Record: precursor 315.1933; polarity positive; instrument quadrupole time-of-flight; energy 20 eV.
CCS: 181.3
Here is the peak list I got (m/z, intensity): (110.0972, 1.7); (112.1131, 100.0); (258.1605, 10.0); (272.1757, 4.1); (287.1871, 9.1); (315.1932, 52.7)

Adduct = [M+H]+
Formula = C16H22N6O
Groups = amide, tertiary amine, benzene ring, piperidine
Smiles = CC1CCN(CC(=O)Nc2cccc(-c3nnnn3C)c2)CC1
Name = N-[3-(1-methyl-1H-1,2,3,4-tetrazol-5-yl)phenyl]-2-(4-methylpiperidin-1-yl)acetamide
